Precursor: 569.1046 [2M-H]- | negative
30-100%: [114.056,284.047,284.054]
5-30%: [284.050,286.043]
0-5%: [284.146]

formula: C13H13ClFNO3
smiles: O=C(Cc1ccc(F)cc1Cl)NC1CC(C(=O)O)C1
name: (1s,3s)-3-[2-(2-chloro-4-fluorophenyl)acetamido]cyclobutane-1-carboxylic acid
instrument: Bruker timsTOF Pro 2
collision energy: 40 eV
ccs: 228.8
